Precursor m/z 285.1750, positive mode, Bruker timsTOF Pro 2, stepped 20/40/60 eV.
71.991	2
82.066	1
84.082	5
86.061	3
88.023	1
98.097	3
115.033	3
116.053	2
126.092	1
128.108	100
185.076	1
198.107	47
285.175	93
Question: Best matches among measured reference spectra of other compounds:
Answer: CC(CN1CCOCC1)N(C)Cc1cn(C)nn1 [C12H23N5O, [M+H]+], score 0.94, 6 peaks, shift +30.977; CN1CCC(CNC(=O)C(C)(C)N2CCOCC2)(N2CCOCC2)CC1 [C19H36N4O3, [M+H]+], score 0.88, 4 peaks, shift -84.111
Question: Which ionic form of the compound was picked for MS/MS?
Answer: [M+H]+
Question: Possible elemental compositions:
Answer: C13H24N4OS (+2.3 ppm), C8H19F3N8 (-2.7 ppm), C12H26ClFN2O2 (+3.7 ppm), C18H21FN2 (-4.1 ppm); 11 CHNOPSFCl formulas within 10 ppm
Question: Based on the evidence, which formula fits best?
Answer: C13H24N4OS
Question: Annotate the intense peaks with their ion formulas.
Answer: 198.107 C9H16N3S+, 128.108 C7H14NO+, 84.082 C5H10N+
Question: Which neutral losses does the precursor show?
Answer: C4H9NO (morpholine) to 198.107
Question: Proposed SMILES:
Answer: n1c(C(C)(C)C)nsc1NC(C)CN1CCOCC1
